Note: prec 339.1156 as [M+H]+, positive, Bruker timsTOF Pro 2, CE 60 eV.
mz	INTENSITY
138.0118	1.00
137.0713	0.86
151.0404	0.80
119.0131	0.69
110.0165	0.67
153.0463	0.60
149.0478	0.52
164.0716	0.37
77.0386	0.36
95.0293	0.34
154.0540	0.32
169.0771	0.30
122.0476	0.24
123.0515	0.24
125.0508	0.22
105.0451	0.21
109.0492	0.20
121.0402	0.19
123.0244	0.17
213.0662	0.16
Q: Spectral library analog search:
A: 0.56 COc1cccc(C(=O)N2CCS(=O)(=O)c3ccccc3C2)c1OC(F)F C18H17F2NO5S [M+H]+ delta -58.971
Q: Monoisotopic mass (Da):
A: 338.1078
Q: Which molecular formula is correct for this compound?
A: C16H16F2N2O4
Q: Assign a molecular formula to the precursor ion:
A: C16H17F2N2O4+
Q: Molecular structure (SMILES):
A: COc1ccc(N(C)C(=O)c2cccc(OC)c2OC(F)F)cn1
